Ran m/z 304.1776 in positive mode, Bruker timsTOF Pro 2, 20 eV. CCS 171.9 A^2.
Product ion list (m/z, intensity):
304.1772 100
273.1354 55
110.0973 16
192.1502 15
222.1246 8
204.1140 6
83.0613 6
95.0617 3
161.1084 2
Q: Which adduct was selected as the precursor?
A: [M+H]+
Q: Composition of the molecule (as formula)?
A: C15H21N5O2
Q: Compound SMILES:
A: CN1CCCC(CNC(=O)c2ccon2)C1c1cncn1C
